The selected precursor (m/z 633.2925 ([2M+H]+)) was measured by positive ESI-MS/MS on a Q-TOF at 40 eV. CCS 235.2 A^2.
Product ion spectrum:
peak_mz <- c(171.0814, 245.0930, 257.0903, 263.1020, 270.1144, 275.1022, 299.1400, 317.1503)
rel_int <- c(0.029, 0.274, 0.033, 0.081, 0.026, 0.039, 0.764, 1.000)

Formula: C17H20N2O4
Smiles: O=C(O)c1cccc(CNC(=O)C2CC(=O)N(CC3CC3)C2)c1
